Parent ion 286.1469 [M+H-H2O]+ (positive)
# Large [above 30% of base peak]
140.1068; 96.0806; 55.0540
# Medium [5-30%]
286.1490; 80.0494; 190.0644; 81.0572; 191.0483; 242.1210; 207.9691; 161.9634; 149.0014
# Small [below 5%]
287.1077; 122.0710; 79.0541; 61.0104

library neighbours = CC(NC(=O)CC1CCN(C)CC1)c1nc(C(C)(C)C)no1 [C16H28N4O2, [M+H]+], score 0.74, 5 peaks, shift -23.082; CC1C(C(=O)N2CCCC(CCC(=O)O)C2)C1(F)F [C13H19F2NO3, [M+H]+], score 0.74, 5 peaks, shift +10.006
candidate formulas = C17H22ClN3 (-0.1 ppm), C14H25NO4S (-0.8 ppm), C13H23FN3O2P (-3.3 ppm); 9 CHNOPSFCl formulas within 5 ppm
formula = C14H25NO4S
smiles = O=C(O)CCC1CCCN(S(=O)(=O)CCC2CCC2)C1
instrument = Orbitrap ID-X, MSn scans merged into one pseudo-MS2
collision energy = NCE 20/30/40/60 merged
